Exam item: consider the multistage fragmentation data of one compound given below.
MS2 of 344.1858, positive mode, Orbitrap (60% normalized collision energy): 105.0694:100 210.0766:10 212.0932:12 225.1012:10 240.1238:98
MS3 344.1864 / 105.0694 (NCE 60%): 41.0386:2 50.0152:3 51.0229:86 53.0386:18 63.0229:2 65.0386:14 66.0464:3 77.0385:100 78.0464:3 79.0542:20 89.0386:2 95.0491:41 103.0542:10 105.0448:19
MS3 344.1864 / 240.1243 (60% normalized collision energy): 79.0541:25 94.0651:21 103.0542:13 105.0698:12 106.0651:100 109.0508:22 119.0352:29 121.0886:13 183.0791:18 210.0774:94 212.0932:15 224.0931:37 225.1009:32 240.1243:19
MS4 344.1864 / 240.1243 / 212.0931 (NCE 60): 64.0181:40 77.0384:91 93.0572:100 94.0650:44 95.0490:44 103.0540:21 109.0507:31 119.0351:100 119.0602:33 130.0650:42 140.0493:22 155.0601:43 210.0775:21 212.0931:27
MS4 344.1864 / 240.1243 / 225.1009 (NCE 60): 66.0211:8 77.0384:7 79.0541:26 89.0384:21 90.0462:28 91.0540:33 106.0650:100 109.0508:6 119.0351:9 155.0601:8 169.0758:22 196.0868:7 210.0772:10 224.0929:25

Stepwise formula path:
C21H22N5+, minus C13H13N5 gives C8H9+
C21H22N5+, minus C8H8 gives C13H14N5+, minus C2H4 gives C11H10N5+
C21H22N5+, minus C8H8 gives C13H14N5+, minus CH3 gives C12H11N5+
Which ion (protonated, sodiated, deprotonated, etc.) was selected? [M+H]+. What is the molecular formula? C21H21N5. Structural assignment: CCc1ccc(Nc2ncnc3c2cnn3Cc2ccc(C)cc2)cc1.
